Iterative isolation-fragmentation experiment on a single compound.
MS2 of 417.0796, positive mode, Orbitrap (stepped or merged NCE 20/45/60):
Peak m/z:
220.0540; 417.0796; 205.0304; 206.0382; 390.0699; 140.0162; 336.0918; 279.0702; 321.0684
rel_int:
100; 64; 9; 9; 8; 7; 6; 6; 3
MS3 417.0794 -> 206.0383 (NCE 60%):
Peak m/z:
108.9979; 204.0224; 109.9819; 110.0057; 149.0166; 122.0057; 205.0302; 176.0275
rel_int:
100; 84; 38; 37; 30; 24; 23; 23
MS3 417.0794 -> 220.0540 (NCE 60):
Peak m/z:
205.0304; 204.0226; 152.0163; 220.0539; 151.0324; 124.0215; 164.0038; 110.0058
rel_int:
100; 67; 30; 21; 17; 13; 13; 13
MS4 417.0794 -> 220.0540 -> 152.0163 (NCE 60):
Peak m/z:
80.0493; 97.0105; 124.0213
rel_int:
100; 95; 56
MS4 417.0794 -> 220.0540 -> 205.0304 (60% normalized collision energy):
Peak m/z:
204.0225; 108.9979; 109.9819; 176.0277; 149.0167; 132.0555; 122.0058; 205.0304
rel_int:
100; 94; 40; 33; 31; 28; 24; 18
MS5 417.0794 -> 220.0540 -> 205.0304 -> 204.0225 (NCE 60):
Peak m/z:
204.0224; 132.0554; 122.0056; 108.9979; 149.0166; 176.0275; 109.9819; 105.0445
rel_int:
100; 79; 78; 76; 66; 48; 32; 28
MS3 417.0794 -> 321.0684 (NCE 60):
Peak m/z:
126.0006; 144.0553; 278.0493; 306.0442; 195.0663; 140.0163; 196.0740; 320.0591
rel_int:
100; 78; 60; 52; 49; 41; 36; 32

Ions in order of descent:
C17H17N6O3S2+ -(C8H9N3O2S)-> C9H8N3OS+
C17H17N6O3S2+ -(CH6NO2S)-> C16H11N5OS+
Precursor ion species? [M+H]+. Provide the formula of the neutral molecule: C17H16N6O3S2. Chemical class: Amines. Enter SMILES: CN1C(=O)c2sccc2N(C)c2nc(Nc3ccc(S(N)(=O)=O)cc3)ncc21. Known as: XMU-MP-1.
